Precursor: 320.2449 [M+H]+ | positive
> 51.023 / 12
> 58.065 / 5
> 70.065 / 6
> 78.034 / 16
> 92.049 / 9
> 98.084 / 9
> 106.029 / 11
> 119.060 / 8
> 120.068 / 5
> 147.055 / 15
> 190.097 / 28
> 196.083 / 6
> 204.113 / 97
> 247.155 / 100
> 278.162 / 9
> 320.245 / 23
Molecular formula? C17H29N5O. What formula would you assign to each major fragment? 247.155 C13H19N4O+; 204.113 C11H14N3O+; 190.097 C10H12N3O+; 147.055 C8H7N2O+; 106.029 C6H4NO+; 98.084 C5H10N2+; 78.034 C5H4N+; 51.023 C4H3+. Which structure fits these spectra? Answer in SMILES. CCN(CC)CCNC(=O)c1ccc(N2CCN(C)CC2)nc1. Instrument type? Orbitrap ID-X, MSn scans merged into one pseudo-MS2. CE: stepped or merged NCE 20/30/40/60.
